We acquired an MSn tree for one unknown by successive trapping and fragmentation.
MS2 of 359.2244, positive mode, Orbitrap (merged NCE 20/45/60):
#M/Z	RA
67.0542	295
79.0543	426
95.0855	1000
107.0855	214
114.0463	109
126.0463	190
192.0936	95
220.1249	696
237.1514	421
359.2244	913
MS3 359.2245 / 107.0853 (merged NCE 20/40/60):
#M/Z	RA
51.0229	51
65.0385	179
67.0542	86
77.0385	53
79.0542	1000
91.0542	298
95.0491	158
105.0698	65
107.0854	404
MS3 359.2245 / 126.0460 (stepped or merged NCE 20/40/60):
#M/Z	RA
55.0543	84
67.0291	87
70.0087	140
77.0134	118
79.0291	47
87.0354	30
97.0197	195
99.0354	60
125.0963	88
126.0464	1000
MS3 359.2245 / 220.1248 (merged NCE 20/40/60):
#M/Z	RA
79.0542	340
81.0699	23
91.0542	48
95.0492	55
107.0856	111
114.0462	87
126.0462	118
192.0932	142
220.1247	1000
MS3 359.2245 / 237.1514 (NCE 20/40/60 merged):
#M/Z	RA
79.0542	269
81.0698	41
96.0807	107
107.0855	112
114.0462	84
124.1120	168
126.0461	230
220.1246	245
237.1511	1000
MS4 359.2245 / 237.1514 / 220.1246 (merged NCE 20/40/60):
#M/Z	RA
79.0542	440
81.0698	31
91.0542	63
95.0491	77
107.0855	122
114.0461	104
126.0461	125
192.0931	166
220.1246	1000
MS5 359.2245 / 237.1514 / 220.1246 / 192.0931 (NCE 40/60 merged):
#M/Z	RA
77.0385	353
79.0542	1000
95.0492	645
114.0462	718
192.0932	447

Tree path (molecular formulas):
C20H28FN4O+, minus C12H17FN4O gives C8H11+
C20H28FN4O+, minus C15H23NO gives C5H5FN3+
C20H28FN4O+, minus C8H13NO gives C12H15FN3+
C20H28FN4O+, minus C8H10O gives C12H18FN4+, minus H3N gives C12H15FN3+, minus C2H4 gives C10H11FN3+
adduct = [M+H]+
formula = C20H27FN4O
smiles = C1CCC2(NC(=O)C3CC4CCCC43)CCCC2N1c1cc(F)ncn1
